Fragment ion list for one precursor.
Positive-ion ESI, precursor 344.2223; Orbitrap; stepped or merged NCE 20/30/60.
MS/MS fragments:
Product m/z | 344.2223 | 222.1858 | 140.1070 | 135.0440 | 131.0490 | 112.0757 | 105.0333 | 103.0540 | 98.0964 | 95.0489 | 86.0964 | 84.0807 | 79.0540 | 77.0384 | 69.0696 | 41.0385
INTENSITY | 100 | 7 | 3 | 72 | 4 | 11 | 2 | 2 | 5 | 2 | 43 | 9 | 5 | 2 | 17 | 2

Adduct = [M+H]+
Formula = C21H29NO3
Smiles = O=C(CCCCCCC=Cc1ccc2c(c1)OCO2)N1CCCCC1
Name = Piperoleine B
Reported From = Piper nigrum, Piper retrofractum
